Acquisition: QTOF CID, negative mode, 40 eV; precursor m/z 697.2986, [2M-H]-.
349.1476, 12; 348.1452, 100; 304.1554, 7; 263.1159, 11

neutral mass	349.1525
formula	C18H23NO6
smiles	COCCN1C(=O)CCC(C(=O)O)C1c1cccc2c1OCCCO2
